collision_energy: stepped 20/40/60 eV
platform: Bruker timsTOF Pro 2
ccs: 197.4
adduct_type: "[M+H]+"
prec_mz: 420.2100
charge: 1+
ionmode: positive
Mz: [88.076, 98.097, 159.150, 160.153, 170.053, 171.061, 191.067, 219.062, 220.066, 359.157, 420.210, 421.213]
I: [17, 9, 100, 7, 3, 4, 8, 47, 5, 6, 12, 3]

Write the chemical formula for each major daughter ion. 359.157 C20H21F2N2O2+, 219.062 C13H9F2O+, 191.067 C12H9F2+, 171.061 C12H8F+, 159.150 C8H19N2O+, 98.097 C6H12N+, 88.076 C4H10NO+. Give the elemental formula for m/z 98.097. C6H12N+. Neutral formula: C22H27F2N3O3. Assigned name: N-{[3-fluoro-4-(2-fluorophenoxy)phenyl]methyl}-4-(2-hydroxyethyl)-3,3-dimethylpiperazine-1-carboxamide. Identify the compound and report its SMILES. C1CN(CCO)C(C)(C)CN1C(=O)NCc1ccc(Oc2ccccc2F)c(F)c1.
